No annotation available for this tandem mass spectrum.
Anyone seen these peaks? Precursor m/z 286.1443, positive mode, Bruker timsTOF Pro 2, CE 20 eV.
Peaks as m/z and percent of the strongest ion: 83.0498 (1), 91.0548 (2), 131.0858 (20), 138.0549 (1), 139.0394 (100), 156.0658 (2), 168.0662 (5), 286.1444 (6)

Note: [M+H]+ assumed; M = 286.1443 - 1.0073 = 285.1370 Da.
24 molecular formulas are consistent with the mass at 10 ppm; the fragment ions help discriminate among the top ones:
C9H21ClFN5O2 +0.9 ppm, 95%
C17H19NO3 +1.9 ppm, 98%
C14H20FNO4 -2.1 ppm, 98%
C14H23NO3S -10.0 ppm, 98%
Fragment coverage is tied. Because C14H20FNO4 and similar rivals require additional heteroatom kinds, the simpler C17H19NO3 is chosen (+1.9 ppm; RDBE 9).
Going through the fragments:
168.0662 C8H10NO3+, loss of C9H10
139.0394 C7H7O3+, loss of C10H13N
131.0858 C10H11+, loss of C7H9NO3
Candidate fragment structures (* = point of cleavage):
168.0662 *CNC(=O)c1oc(CO)cc1C
139.0394 *C(=O)c1oc(CO)cc1C
131.0858 *CC1CC1c1ccccc1
The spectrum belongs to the C17H19NO3 compound Cc1cc(CO)oc1C(=O)NCC1CC1c1ccccc1.
